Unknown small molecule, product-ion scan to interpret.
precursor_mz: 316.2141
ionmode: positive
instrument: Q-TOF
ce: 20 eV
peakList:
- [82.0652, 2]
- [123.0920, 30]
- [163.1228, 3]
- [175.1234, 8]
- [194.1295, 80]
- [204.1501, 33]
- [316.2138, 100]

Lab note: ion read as [M+H]+, so M = 316.2141 - 1.0073 = 315.2068 Da.
10 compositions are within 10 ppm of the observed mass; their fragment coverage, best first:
C17H25N5O +2.9 ppm, 98%
C14H26FN5O2 -0.7 ppm, 74%
C15H30N3O2P -2.3 ppm, 72%
Formula C17H25N5O matches the most product ion signal (+2.9 ppm, 8 rings plus double bonds).
Fragments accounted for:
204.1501 C12H18N3+, loss of C5H8N2O
194.1295 C10H16N3O+, loss of C7H10N2
175.1234 C11H15N2+, loss of C6H11N3O
123.0920 C7H11N2+, loss of C10H15N3O
Fragmentation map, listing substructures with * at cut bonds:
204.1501 *CN1CCCC1c1nc2c([nH]1)CCCC2
194.1295 *C1CCCN1Cc1noc(CCC)n1
175.1234 *CCCC(*)c1nc2c([nH]1)CCCC2
123.0920 *c1nc2c([nH]1)CCCC2
Result: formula C17H25N5O, SMILES CCCc1nc(CN2CCCC2c2nc3c([nH]2)CCCC3)no1
